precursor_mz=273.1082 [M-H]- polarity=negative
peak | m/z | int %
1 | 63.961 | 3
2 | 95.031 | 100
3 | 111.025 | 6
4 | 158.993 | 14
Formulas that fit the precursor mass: C12H16F6 (-0.5 ppm), C20H15F (-1.1 ppm), C12H19FN2O2S (+1.3 ppm); 24 CHNOPSFCl formulas within 10 ppm. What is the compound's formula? C12H19FN2O2S. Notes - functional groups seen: primary amine; sulfonamide; benzene ring; aryl fluoride. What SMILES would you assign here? CCC(N)(CC)CNS(=O)(=O)c1ccc(F)cc1. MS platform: Bruker timsTOF Pro 2. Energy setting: 60 eV. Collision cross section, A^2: 162.1.
